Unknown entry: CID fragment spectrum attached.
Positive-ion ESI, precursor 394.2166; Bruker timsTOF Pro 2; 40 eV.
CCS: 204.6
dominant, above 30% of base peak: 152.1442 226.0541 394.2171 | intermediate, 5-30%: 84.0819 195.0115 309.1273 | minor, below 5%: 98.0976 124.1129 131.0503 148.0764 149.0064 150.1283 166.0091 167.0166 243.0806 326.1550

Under [M+H]+, neutral M equals 394.2166 - 1.0073 = 393.2093 Da.
57 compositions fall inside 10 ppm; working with C20H31N3O3S (+1.8 ppm; RDBE 7).
Peak-by-peak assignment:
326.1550 C15H24N3O3S+, loss of C5H8
309.1273 C15H21N2O3S+, loss of C5H11N
226.0541 C10H12NO3S+, loss of C10H20N2
195.0115 C9H7O3S+, loss of C11H25N3
152.1442 C10H18N+, loss of C10H14N2O3S
150.1283 C10H16N+, loss of C10H16N2O3S
84.0819 C5H10N+, loss of C15H22N2O3S; tetrahydropyridinium (piperidine type)
Putative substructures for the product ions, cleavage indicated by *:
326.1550 *N1CCC(NC(=O)c2cc(C)c(C)c(S(=O)(=O)NC)c2)CC1
309.1273 *CCC(CC*)NC(=O)c1cc(C)c(C)c(S(=O)(=O)NC)c1
226.0541 *C(=O)c1cc(C)c(C)c(S(=O)(=O)NC)c1
195.0115 *C(=O)c1cc(C)c(C)c(S(*)(=O)=O)c1
With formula C20H31N3O3S, the structure that explains the spectrum is CNS(=O)(=O)c1cc(C(=O)NC2CCN(C3CCCC3)CC2)cc(C)c1C.
